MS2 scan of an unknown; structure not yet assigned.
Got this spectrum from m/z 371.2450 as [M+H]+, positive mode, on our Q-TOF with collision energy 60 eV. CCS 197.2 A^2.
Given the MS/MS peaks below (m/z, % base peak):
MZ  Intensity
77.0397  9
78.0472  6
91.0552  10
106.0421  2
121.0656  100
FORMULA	C21H30N4O2
SMILES	CCCn1cc(C(=O)NCC2CCN(Cc3ccc(OC)cc3)CC2)cn1
